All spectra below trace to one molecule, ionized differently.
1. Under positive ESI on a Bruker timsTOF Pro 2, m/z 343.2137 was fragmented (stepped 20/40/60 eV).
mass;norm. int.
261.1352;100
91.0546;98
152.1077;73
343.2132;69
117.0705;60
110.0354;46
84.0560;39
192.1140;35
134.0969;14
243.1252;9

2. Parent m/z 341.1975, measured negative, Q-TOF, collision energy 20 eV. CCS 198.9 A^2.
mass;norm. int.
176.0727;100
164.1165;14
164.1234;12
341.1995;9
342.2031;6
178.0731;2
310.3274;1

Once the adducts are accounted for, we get 342.2064 from 343.2137 as [M+H]+, 342.2048 from 341.1975 as [M-H]-.
Question: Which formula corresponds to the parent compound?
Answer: C19H26N4O2
Question: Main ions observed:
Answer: from the [M-H]- precursor, 176.0727 C10H10NO2-
Question: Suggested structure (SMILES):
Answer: O=C(Nc1ccnn1C1CCCCC1)NC(CO)Cc1ccccc1
Question: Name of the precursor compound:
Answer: 3-(1-cyclohexyl-1H-pyrazol-5-yl)-1-[(2R)-1-hydroxy-3-phenylpropan-2-yl]urea
